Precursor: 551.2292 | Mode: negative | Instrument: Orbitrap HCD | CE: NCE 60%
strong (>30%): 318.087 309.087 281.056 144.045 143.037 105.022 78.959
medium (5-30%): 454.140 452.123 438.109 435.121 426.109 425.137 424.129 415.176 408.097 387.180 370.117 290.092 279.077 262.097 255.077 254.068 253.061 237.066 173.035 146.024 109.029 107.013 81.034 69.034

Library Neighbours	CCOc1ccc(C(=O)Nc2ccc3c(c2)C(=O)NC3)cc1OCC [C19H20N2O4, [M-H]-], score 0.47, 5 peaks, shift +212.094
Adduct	[M-H]-
Formula	C32H32N4O5
Smiles	Cc1ccc(NC(=O)c2ccc3c(c2)OCCO3)cc1NC(=O)c1ccc2nc(OCCN3CCCC3)ccc2c1
